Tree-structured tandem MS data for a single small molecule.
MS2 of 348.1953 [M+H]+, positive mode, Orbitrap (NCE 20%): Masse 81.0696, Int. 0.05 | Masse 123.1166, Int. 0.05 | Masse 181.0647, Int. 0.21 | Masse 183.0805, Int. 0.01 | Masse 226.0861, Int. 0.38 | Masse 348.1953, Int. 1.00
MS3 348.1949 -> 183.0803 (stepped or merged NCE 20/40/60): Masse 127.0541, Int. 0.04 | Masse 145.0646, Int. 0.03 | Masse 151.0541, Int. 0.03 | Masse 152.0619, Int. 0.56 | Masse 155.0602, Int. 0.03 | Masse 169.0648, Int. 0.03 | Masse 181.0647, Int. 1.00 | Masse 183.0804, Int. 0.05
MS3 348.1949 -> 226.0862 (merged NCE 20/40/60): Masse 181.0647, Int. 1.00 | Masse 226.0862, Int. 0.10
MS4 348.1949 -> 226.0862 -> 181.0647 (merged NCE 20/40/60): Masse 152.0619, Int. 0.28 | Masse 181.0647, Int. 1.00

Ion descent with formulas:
C23H26NO2+ -(C10H15NO)-> C13H11O+
C23H26NO2+ -(C9H14)-> C14H12NO2+ -(CH3NO)-> C13H9O+
formula	C23H25NO2
name	N-(1-bicyclo[2.2.1]hept-2-ylethyl)-9H-xanthene-9-carboxamide
smiles	CC(NC(=O)C1c2ccccc2Oc2ccccc21)C1CC2CCC1C2
